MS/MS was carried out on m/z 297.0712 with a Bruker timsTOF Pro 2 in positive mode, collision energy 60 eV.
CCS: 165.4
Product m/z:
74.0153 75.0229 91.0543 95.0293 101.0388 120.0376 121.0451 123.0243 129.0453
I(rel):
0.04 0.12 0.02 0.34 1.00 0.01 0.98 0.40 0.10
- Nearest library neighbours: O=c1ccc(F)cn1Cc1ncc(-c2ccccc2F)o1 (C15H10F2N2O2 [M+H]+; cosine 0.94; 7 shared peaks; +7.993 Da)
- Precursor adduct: [M+H]+
- Which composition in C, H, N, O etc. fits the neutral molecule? C13H13FN2O3S
- Product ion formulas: 95.0293 C6H4F+; 75.0229 C6H3+; 74.0153 C6H2+
- How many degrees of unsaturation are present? 8
- Compound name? 2-{[5-(3-fluorophenyl)-1,3-oxazol-2-yl]methyl}-1lambda6,2-thiazolidine-1,1-dione
- Annotated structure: c1ccc(-c2cnc(CN3CCCS3(=O)=O)o2)cc1F
